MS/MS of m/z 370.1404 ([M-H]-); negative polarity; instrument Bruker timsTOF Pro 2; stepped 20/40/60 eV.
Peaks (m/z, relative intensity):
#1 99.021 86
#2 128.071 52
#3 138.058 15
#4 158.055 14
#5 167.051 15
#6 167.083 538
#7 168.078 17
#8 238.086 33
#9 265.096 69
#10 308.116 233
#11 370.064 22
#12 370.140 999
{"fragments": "308.116 C18H16N2O3-, 128.071 C6H10NO2-", "formula": "C19H21N3O5", "smiles": "O=C(O)C1CCCN(C(=O)Cn2c(=O)ccn(Cc3ccccc3)c2=O)C1"}
